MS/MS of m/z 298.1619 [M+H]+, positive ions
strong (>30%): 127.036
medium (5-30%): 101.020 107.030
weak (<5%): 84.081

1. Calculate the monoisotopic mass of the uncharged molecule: 297.1540
2. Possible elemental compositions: C13H22F3NO3 (-1.9 ppm), C16H21F2NO2 (+2.0 ppm), C13H28ClNO2S (+5.7 ppm); 19 CHNOPSFCl formulas within 10 ppm
3. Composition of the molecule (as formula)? C16H21F2NO2
4. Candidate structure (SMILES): COCC1CCC1NC(=O)CCCc1cc(F)ccc1F
5. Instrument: Bruker timsTOF Pro 2
6. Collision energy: 60 eV
7. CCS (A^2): 164.4
